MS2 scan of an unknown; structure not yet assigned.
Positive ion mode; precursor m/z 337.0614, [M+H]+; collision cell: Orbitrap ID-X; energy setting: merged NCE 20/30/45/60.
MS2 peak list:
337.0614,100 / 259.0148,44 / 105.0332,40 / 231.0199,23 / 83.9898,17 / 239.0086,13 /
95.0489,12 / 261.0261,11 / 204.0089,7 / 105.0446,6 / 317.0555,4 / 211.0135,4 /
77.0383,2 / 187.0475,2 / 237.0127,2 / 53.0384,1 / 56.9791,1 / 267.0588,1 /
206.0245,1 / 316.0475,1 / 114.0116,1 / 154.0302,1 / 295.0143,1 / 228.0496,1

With [M+H]+ as the ion type, we get M = 337.0614 - 1.0073 = 336.0541.
Formula: C16H11F3N2OS, -0.9 ppm, RDBE 11 (one of 59 candidates at 5 ppm).
Working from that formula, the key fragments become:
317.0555 C16H11F2N2OS+, loss of hydrogen fluoride (FH)
259.0148 C10H6F3N2OS+, loss of benzene (C6H6)
239.0086 C10H5F2N2OS+, loss of C6H7F
231.0199 C9H6F3N2S+, loss of C7H6O
211.0135 C9H5F2N2S+, loss of C7H7FO
105.0332 C7H5O+, loss of C9H7F3N2S; benzoyl
Fragment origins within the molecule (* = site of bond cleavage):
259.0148 *C(=O)c1sc2nc(C(F)(F)F)cc(C)c2c1N
231.0199 *c1sc2nc(C(F)(F)F)cc(C)c2c1N
105.0332 *C(=O)c1ccccc1
The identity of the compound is Cc1cc(C(F)(F)F)nc2sc(C(=O)c3ccccc3)c(N)c12, formula C16H11F3N2OS.
